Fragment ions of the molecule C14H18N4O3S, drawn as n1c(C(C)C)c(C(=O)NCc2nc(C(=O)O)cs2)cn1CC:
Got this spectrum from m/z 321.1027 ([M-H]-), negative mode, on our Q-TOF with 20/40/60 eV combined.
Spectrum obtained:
70.984   55
111.002   42 C4H3N2S-
112.011   140 C4H4N2S-
113.018   52 C4H5N2S-
236.088   107
243.126   47
277.113   999 C13H17N4OS-
321.103   37 C14H17N4O3S-
CCS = 179.4
